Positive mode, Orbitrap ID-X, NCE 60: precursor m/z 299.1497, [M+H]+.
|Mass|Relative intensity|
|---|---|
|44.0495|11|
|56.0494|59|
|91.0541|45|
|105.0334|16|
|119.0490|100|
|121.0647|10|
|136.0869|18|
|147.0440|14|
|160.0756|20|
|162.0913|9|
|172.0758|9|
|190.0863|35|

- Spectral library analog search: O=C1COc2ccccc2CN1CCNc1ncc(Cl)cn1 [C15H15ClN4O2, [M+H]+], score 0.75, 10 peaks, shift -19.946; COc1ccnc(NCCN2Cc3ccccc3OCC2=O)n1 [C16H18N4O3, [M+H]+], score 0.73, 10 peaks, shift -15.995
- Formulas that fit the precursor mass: C13H22ClF3N2 (+0.2 ppm), C16H26OS2 (-0.3 ppm), C16H18N4O2 (-1.9 ppm), C13H24F2O3S (+3.4 ppm); 15 CHNOPSFCl formulas within 5 ppm
- Based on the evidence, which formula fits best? C16H18N4O2
- Which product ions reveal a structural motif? 91.0541 = benzyl/tropylium
- Write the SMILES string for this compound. Cc1cnc(NCCN2Cc3ccccc3OCC2=O)nc1
- State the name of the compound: 4-{2-[(5-methylpyrimidin-2-yl)amino]ethyl}-2,3,4,5-tetrahydro-1,4-benzoxazepin-3-one
